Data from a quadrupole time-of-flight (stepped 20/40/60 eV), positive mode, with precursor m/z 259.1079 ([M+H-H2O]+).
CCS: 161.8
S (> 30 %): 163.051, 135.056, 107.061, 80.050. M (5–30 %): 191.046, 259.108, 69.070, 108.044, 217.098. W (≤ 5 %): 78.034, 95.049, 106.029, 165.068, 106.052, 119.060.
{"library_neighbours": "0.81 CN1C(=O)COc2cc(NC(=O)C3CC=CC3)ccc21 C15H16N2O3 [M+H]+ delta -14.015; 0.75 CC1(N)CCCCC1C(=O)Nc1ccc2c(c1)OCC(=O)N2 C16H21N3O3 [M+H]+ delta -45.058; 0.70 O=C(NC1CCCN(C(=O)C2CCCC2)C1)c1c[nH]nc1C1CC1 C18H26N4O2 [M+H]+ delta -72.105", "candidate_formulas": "C14H16N2O4 (+0.7 ppm), C7H13F5N6 (-3.6 ppm), C14H16F4O (-9.2 ppm), C12H15F3N2O2 (+9.5 ppm); 24 CHNOPSFCl formulas within 10 ppm", "formula": "C14H16N2O4", "fragments": "217.098 C12H13N2O2+, 191.046 C9H7N2O3+, 163.051 C8H7N2O2+, 135.056 C7H7N2O+, 108.044 C6H6NO+, 107.061 C6H7N2+, 80.050 C5H6N+, 69.070 C5H9+", "smiles": "C=CC(C)(O)CC(=O)Nc1ccc2c(c1)OCC(=O)N2"}
